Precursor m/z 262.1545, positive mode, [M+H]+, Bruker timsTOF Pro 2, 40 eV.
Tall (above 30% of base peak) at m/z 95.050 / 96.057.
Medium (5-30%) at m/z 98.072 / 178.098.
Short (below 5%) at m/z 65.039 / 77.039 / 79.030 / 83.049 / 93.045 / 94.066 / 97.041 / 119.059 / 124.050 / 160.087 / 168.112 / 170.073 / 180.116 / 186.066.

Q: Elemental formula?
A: C14H19N3O2
Q: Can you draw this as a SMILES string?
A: Cc1ccc(Cn2nccc2NC(=O)CC(C)C)o1
